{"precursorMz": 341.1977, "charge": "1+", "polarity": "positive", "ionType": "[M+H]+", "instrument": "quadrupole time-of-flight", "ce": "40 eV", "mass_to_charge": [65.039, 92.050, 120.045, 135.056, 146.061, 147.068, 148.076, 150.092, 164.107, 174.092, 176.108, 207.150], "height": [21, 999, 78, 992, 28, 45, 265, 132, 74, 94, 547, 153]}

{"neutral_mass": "340.1899", "formula": "C19H24N4O2", "groups": "aniline nitrogen; urea; benzene ring; pyridine", "name": "3-[(4-ethyl-3,4-dihydro-2H-1,4-benzoxazin-2-yl)methyl]-3-methyl-1-[(pyridin-2-yl)methyl]urea", "smiles": "CCN1CC(CN(C)C(=O)NCc2ccccn2)Oc2ccccc21"}
